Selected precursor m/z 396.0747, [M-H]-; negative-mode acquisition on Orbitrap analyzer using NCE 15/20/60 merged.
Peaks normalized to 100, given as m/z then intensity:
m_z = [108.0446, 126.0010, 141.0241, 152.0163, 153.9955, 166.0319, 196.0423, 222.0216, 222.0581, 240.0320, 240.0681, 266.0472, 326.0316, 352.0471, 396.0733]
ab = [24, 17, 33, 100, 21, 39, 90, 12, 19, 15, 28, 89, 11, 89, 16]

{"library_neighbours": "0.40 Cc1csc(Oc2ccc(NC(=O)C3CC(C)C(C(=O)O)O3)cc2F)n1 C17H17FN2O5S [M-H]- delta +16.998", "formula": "C17H19NO8S", "fragments": "352.0471 C15H14NO7S-; 196.0423 C9H10NO2S-; 152.0163 C7H6NOS-", "rdbe": "9", "class": "Carboxylic acids and derivatives / Amino acids, peptides, and analogues", "groups": "ester; lactam; alcohol; thioether", "smiles": "Cc1oc(=O)oc1COC(=O)C1=C(C2CCCO2)SC2C(C(C)O)C(=O)N12"}
